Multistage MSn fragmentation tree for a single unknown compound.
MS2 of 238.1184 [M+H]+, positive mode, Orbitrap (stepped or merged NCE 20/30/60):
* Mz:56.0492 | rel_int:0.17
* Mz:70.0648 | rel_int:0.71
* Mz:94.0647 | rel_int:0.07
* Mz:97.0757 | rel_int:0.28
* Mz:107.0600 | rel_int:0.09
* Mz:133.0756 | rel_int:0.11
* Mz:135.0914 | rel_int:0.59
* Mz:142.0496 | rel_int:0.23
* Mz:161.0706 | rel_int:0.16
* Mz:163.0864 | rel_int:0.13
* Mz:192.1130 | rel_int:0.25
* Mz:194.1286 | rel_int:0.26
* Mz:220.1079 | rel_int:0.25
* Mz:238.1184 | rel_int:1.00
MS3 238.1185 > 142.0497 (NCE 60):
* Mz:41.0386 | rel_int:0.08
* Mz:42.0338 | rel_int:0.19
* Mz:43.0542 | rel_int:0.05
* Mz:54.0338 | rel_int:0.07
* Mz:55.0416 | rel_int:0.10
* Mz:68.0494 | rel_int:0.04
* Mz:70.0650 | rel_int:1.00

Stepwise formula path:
C11H16N3O3+ -(C5H8N2)-> C6H8NO3+
1. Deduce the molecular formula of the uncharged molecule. C11H15N3O3
2. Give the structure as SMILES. Cc1c(C2C(C(=O)O)CC(=O)N2C)cnn1C
3. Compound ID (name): 2-(1,5-dimethyl-1H-pyrazol-4-yl)-1-methyl-5-oxopyrrolidine-3-carboxylic acid
